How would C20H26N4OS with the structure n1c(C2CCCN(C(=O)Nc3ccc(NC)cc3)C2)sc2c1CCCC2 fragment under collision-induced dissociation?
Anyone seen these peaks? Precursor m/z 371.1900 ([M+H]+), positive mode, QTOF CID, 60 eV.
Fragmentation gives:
+++ [> 30 %]: 152.0535; 166.0692; 178.0692; 179.0764; 194.1007; 206.1000; 249.1059
++ [5–30 %]: 79.0548; 111.0264; 121.0763; 140.0531; 154.0675; 177.0613; 180.0483; 190.0689; 191.0759; 192.0852; 193.0924; 204.0849; 232.0790
